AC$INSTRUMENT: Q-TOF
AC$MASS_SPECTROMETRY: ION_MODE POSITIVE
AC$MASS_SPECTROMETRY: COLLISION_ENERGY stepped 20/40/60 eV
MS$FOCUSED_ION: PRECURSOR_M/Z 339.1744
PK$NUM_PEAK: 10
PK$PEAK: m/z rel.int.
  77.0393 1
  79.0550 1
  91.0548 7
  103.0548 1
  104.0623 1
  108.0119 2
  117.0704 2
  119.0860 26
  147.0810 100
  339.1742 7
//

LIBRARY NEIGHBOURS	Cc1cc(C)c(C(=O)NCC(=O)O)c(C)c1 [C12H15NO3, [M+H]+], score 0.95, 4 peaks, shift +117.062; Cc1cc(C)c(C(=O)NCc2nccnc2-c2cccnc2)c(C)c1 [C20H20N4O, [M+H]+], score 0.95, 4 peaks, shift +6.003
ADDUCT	[M+H]+
CANDIDATE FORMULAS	C12H21F3N6O2 (-2.0 ppm), C17H26N2O3S (+2.1 ppm), C16H29Cl2FN2 (-6.1 ppm), C10H23FN8O2S (+6.7 ppm); 44 CHNOPSFCl formulas within 10 ppm
FORMULA	C17H26N2O3S
GROUPS	amide, sulfonamide, benzene ring, piperidine
SMILES	Cc1cc(C)c(C(=O)N2CCC(CNS(C)(=O)=O)CC2)c(C)c1
